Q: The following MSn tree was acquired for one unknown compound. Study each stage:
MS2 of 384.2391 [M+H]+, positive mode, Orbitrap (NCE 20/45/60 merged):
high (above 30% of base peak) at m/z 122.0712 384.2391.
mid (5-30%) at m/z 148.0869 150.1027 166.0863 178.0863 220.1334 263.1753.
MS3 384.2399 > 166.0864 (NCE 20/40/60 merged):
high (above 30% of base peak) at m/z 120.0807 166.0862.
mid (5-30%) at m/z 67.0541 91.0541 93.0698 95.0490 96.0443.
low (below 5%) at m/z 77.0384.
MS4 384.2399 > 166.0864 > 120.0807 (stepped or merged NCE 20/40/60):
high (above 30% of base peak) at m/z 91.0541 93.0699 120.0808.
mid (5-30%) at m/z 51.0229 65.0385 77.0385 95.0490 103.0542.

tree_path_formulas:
C21H30N5O2+ -(C12H18N4)-> C9H12NO2+ -(CH2O2)-> C8H10N+
Q: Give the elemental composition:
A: C21H29N5O2
Q: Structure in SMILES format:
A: O=C1C2C3CCC(C3)C2C(=O)N1CCCCN1CCN(c2ncccn2)CC1
Q: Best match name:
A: Tandospirone
